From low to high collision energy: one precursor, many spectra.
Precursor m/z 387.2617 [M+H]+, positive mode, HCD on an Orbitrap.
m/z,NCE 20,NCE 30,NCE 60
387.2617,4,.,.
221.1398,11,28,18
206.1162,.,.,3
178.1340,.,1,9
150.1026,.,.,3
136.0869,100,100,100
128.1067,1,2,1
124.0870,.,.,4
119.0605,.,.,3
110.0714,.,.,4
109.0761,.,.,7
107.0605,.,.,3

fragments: 221.1398 C11H17N4O+; 136.0869 C7H10N3+
formula: C19H30N8O
smiles: Cc1cc(N2CCCC(NC(=O)N(C)Cc3cnc(N(C)C)nc3)C2)n(C)n1
